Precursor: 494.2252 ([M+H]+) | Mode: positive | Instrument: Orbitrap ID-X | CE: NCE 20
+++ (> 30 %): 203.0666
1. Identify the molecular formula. C28H29F2N3O3
2. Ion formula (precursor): C28H30F2N3O3+
3. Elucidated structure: COC(=O)C(Cc1ccccc1)NC(=O)N1CCN(C(c2ccc(F)cc2)c2ccc(F)cc2)CC1
